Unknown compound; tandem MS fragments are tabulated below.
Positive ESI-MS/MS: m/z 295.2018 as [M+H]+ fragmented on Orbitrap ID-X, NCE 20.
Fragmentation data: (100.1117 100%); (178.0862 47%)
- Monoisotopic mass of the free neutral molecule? 294.1943
- Report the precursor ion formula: C16H27N2O3+
- Assign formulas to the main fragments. 178.0862 C10H12NO2+, 100.1117 C6H14N+
- Interpret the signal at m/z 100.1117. C6H14N+
- Identify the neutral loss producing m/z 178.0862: C6H15NO
- Determine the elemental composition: C16H26N2O3
- Equivalents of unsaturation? 5
- Class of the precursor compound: Benzoic acids and derivatives
- functional_groups: ester; tertiary amine; aniline nitrogen; benzene ring
- Best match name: Propoxycaine
- Assigned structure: O(CCC)c1cc(N)ccc1C(=O)OCCN(CC)CC
